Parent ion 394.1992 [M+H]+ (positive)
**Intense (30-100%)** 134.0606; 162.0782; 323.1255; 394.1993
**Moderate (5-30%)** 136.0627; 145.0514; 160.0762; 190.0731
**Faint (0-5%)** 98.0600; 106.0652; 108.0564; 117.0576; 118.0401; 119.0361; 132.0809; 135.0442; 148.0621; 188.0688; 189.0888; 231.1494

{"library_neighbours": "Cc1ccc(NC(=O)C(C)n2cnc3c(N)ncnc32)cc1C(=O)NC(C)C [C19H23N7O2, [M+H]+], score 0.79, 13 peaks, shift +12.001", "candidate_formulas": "C18H32ClNO6 (+0.3 ppm), C20H23N7O2 (+1.5 ppm), C20H31N3OS2 (+2.7 ppm), C12H27F4N7OS (-3.7 ppm), C13H28N7O5P (+7.6 ppm); 77 CHNOPSFCl formulas within 10 ppm", "formula": "C20H23N7O2", "fragments": "323.1255 C16H15N6O2+, 231.1494 C14H19N2O+, 190.0731 C8H8N5O+, 162.0782 C7H8N5+, 160.0762 C10H10NO+, 145.0514 C7H5N4+, 136.0627 C5H6N5+, 134.0606 C8H8NO+", "diagnostic_ions": "136.0627 = protonated adenine", "rdbe": "13", "smiles": "Cc1cc(C(=O)N2CCCC2)ccc1NC(=O)C(C)n1cnc2c(N)ncnc21", "instrument": "Bruker timsTOF Pro 2", "collision_energy": "20/40/60 eV combined", "ccs": "188.0"}
